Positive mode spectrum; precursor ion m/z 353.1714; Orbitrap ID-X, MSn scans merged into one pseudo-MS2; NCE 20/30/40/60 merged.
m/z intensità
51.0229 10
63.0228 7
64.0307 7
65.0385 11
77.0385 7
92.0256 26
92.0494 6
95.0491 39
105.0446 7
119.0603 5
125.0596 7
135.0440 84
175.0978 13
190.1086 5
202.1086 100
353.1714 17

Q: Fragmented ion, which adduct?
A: [M+H]+
Q: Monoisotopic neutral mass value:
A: 352.1648
Q: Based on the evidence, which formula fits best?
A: C18H20N6O2
Q: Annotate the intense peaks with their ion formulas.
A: 202.1086 C10H12N5+; 175.0978 C9H11N4+; 135.0440 C8H7O2+; 105.0446 C6H5N2+; 95.0491 C6H7O+; 92.0256 C6H4O+; 77.0385 C6H5+; 65.0385 C5H5+
Q: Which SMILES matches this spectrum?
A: CCc1nc(C2CN(C(=O)c3ccc(OC)cc3)Cc3cn[nH]c32)n[nH]1
Q: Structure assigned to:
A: 3-ethyl-5-[5-(4-methoxybenzoyl)-2H,4H,5H,6H,7H-pyrazolo[4,3-c]pyridin-7-yl]-4H-1,2,4-triazole
